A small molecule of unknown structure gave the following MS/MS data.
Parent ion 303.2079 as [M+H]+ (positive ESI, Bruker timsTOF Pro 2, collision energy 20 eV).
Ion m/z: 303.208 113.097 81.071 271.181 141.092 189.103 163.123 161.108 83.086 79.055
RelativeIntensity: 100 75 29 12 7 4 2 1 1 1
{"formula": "C18H26N2O2", "smiles": "COCC1(C(=O)N2CCC(c3ccncc3)CC2)CCCC1"}
